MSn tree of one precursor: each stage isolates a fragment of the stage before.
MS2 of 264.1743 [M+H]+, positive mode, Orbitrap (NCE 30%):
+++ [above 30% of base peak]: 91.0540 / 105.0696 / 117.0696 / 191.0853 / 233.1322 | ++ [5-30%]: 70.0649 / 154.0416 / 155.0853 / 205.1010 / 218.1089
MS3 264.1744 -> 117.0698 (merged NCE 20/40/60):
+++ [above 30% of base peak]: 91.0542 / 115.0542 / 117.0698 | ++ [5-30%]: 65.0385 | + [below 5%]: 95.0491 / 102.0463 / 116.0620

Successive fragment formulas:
C19H22N+ -(C10H13N)-> C9H9+
1. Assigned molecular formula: C19H21N
2. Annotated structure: CNCCC=C1c2ccccc2CCc2ccccc21
3. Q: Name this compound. nortriptyline
